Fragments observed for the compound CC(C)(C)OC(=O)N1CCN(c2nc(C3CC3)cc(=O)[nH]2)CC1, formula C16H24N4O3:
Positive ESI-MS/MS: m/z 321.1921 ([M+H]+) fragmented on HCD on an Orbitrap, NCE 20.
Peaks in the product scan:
**S [over 30%]** 265.1296 221.1396
**M [5 to 30%]** 57.0698
**W [up to 5%]** 178.0975
